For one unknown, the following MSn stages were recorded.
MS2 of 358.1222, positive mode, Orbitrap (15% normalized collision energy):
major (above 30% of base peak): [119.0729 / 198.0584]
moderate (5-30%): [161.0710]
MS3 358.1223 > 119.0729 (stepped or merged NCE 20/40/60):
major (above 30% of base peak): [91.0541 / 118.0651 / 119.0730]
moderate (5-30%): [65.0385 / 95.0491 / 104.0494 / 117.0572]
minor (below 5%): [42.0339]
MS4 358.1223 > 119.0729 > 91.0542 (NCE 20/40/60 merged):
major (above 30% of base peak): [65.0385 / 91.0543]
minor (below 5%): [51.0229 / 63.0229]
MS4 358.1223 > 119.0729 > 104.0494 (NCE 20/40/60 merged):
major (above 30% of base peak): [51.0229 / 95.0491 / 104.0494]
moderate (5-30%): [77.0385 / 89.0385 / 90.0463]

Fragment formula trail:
C18H20N3O3S+ -(C10H11N2O3S)-> C8H9N+ -(CH2N)-> C7H7+
C18H20N3O3S+ -(C10H11N2O3S)-> C8H9N+ -(CH3)-> C7H6N+
- What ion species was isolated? [M+H]+
- Top-ranked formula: C18H19N3O3S
- Structure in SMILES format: CC(NC(=O)c1cccc(CC#N)c1)c1ccccc1NS(C)(=O)=O
